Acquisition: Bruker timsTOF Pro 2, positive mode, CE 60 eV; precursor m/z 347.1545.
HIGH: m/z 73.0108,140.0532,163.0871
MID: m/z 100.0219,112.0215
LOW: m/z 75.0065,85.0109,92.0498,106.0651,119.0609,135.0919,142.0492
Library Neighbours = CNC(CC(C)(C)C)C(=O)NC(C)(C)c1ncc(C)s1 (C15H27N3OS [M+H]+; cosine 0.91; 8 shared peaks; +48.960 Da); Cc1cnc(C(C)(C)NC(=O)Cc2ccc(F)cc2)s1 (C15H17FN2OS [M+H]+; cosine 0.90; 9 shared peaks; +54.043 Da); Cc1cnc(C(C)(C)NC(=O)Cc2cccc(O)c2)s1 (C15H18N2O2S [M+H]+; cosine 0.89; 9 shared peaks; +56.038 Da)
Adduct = [M+H]+
Candidate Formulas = C14H20F6N2O (-2.2 ppm), C17H22N4O2S (+2.5 ppm), C19H23ClN2O2 (+7.0 ppm), C13H24F2O8 (+9.5 ppm); 69 CHNOPSFCl formulas within 10 ppm
Formula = C17H22N4O2S
Fragments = 163.0871 C9H11N2O+, 140.0532 C7H10NS+, 119.0609 C7H7N2+, 100.0219 C4H6NS+
Smiles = Cc1cnc(C(C)(C)NC(=O)c2cc(N3CCOCC3)ccn2)s1
